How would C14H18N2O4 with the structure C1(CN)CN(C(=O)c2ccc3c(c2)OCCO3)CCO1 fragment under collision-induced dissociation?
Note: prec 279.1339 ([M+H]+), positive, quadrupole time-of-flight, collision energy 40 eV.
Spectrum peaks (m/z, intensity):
107.014,11%
135.045,20%
163.040,100%
